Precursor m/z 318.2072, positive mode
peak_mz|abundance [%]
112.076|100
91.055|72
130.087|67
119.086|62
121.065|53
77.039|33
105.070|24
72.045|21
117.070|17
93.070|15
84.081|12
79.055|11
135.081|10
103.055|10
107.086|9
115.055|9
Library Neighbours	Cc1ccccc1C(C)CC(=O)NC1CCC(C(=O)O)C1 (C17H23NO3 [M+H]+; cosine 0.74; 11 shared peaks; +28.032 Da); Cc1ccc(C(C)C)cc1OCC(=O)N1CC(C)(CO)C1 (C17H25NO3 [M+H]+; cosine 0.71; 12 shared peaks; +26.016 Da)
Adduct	[M+H]+
Formula	C19H27NO3
Fragments	130.087 C6H12NO2+, 112.076 C6H10NO+, 91.055 C7H7+
Rdbe	7
Smiles	CCC(OC1CCCC1)C(=O)N1CCOc2ccc(C)cc2C1
Name	2-(cyclopentyloxy)-1-(7-methyl-2,3,4,5-tetrahydro-1,4-benzoxazepin-4-yl)butan-1-one
Instrument	Bruker timsTOF Pro 2
Collision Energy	60 eV
Ccs	173.9
